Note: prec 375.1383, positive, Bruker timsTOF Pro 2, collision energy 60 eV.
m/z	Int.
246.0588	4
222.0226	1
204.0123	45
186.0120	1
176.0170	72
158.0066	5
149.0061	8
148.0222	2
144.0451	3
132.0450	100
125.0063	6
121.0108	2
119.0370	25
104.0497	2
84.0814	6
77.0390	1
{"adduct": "[M+H]+", "candidate_formulas": "C12H28ClN4O3PS (+0.5 ppm), C24H19FO3 (-2.1 ppm), C19H22N2O4S (+2.7 ppm), C18H25Cl2FN2O (-4.7 ppm), C19H25ClF2OS (+7.4 ppm); 113 CHNOPSFCl formulas within 10 ppm", "formula": "C19H22N2O4S", "fragments": "204.0123 C10H6NO2S+, 176.0170 C9H6NOS+, 158.0066 C9H4NS+, 119.0370 C7H5NO+, 84.0814 C5H10N+", "groups": "carboxylic acid; amide; benzene ring; piperidine; thiazole", "name": "1-{2-[4-(propan-2-yloxy)phenyl]-1,3-thiazole-4-carbonyl}piperidine-2-carboxylic acid", "smiles": "CC(C)Oc1ccc(-c2nc(C(=O)N3CCCCC3C(=O)O)cs2)cc1"}
